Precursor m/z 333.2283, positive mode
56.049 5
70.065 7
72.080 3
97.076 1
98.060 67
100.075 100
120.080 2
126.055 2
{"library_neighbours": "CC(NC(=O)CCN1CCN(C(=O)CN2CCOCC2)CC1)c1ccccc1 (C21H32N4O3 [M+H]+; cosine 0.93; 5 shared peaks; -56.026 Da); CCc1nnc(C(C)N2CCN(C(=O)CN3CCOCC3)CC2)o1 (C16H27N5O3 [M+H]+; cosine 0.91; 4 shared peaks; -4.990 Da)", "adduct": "[M+H]+", "formula": "C18H28N4O2", "diagnostic_ions": "100.075 = methylene-morpholinium", "smiles": "O=C(CN1CCOCC1)N1CCN(CCc2cccc(C)n2)CC1", "instrument": "Orbitrap ID-X", "collision_energy": "NCE 60%"}
